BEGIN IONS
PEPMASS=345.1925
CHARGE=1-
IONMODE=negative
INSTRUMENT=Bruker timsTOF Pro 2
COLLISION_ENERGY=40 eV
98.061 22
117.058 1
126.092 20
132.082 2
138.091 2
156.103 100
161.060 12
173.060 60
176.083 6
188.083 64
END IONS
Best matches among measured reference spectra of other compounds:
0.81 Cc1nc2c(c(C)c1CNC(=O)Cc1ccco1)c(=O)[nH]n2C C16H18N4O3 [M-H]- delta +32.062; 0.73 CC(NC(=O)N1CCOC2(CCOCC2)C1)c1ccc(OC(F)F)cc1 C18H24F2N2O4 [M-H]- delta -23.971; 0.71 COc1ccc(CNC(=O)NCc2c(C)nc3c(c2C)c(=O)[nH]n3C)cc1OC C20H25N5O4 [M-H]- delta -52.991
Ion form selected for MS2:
[M-H]-
Formula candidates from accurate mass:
C18H26N4O3 (-2.1 ppm), C11H26N10OS (-4.0 ppm), C16H25F3N4O (+5.0 ppm); 31 CHNOPSFCl formulas within 10 ppm
Formula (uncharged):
C18H26N4O3
Tentative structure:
CCC1CC(C(=O)NCc2c(C)nc3c(c2C)c(=O)[nH]n3C)CCO1
